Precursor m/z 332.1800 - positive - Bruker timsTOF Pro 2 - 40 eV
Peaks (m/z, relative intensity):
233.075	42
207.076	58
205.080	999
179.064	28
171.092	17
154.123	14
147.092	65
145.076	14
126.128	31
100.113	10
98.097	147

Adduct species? [M+H]+
Formula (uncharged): C18H25N3OS
Elemental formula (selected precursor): C18H26N3OS+
Identify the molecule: 2-{[1-(azepan-1-yl)-1-oxopropan-2-yl]sulfanyl}-4,5,6-trimethylpyridine-3-carbonitrile
Structural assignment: C1CCCCN(C(=O)C(C)Sc2nc(C)c(C)c(C)c2C#N)C1
